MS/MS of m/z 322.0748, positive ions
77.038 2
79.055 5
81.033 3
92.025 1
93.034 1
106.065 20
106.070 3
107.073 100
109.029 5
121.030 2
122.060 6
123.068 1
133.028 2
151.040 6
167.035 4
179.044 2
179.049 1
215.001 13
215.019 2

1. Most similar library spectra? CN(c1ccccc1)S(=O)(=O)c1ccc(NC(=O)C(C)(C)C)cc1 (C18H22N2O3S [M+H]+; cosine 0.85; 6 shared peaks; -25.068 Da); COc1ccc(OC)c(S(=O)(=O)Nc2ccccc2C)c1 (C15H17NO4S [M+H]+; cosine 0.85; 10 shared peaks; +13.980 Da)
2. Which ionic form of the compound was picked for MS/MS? [M+H]+
3. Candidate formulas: C15H15NO5S (+1.3 ppm), C9H13F5N3O2P (+3.0 ppm), C10H16ClN5O3S (+4.0 ppm), C9H17F2NO7S (-5.8 ppm), C19H7N5O (+7.7 ppm); 72 CHNOPSFCl formulas within 10 ppm
4. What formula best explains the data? C15H15NO5S
5. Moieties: carboxylic acid, aniline nitrogen, sulfonamide, benzene ring
6. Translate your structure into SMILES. Cc1cccc(NS(=O)(=O)c2ccc(OCC(=O)O)cc2)c1
7. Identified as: 2-{4-[(3-methylphenyl)sulfamoyl]phenoxy}acetic acid
8. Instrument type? Bruker timsTOF Pro 2
9. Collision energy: 20/40/60 eV combined
10. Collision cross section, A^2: 163.7
